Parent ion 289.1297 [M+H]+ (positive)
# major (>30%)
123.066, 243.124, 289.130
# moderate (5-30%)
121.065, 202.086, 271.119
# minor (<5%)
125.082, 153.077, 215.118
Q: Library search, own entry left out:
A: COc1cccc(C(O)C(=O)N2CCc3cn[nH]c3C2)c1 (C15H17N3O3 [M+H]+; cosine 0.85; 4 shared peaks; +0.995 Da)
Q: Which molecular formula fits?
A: C14H16N4O3
Q: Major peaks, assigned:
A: 243.124 C13H15N4O+; 202.086 C12H12NO2+; 123.066 C5H7N4+
Q: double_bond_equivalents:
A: 9
Q: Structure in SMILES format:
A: c1cc(OC)cc(C(O)C(=O)N2CCn3cnnc3C2)c1
Q: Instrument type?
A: Orbitrap ID-X
Q: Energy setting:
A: 20% (normalized)
